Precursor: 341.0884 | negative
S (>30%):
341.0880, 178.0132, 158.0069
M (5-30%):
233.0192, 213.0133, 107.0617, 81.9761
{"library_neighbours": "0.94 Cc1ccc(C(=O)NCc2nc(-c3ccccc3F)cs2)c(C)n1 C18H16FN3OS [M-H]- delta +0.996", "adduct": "[M-H]-", "formula": "C17H15FN4OS", "smiles": "Cc1ncc(C(=O)NCc2nc(-c3ccccc3F)cs2)c(C)n1", "instrument": "Bruker timsTOF Pro 2", "collision_energy": "20/40/60 eV combined", "ccs": "185.8"}
